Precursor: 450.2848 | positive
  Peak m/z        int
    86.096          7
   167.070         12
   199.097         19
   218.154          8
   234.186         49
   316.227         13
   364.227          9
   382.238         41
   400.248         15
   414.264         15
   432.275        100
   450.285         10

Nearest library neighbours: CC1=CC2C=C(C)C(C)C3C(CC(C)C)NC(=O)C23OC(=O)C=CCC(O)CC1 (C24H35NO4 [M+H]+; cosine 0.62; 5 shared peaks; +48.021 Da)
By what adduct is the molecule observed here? [M+H]+
Candidate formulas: C25H39NO6 (-0.5 ppm), C23H39ClF3N3 (-2.1 ppm), C16H38F3N7O2S (+3.4 ppm), C21H41ClFN5S (+4.5 ppm), C23H38F3NO4 (+5.0 ppm); 26 CHNOPSFCl formulas within 5 ppm
What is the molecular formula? C25H39NO6
Formula, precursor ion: C25H40NO6+
Name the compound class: Organoheterocyclic compounds > Isoindoles and derivatives > Isoindolines
Canonical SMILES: COC(=O)C=CC(O)C(O)CCC(C)=CC1C=C(C)C(C)C2C(CC(C)C)NC(=O)C12O
Name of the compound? Amiaspochalasin I
Which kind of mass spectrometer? Orbitrap ID-X
Energy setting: 20% (normalized)
